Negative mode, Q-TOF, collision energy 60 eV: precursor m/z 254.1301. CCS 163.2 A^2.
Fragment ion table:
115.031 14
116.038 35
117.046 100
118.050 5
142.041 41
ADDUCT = [M-H]-
FORMULA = C15H17N3O
FRAGMENTS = 142.041 C8H4N3-; 117.046 C7H5N2-; 116.038 C7H4N2-
RDBE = 9
GROUPS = amide, pyridine
SMILES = O=C(NCC1(C2CC2)CC1)c1c[nH]c2cccnc12
